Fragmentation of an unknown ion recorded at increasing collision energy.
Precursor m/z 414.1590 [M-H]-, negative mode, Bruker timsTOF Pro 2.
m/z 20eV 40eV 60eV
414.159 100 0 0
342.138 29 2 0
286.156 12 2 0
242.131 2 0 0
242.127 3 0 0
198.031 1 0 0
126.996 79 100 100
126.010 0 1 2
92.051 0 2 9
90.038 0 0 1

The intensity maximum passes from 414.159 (C22H25ClN3O3-) at low energy to 126.996 (C6H4ClO-) at high energy.
1. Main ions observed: 342.138 C19H21ClN3O-, 286.156 C16H20N3O2-, 126.996 C6H4ClO-
2. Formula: C22H26ClN3O3
3. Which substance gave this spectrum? 2-(2-chlorophenoxy)-N-{1-[(phenylcarbamoyl)methyl]piperidin-4-yl}propanamide
4. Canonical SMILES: CC(Oc1ccccc1Cl)C(=O)NC1CCN(CC(=O)Nc2ccccc2)CC1
